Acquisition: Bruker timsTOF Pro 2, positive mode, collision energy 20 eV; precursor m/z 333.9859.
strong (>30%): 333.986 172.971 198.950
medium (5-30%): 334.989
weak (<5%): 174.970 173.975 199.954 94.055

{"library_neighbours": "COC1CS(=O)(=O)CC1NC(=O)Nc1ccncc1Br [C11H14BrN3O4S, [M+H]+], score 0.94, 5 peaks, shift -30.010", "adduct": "[M+H]+", "formula": "C10H12BrN3O3S", "precursor_ion": "C10H13BrN3O3S+", "fragments": "198.950 C6H4BrN2O+, 172.971 C5H6BrN2+", "groups": "sulfone, urea, pyridine, aryl bromide", "smiles": "O=C(Nc1ccncc1Br)NC1CCS(=O)(=O)C1", "name": "1-(3-bromopyridin-4-yl)-3-(1,1-dioxo-1lambda6-thiolan-3-yl)urea"}
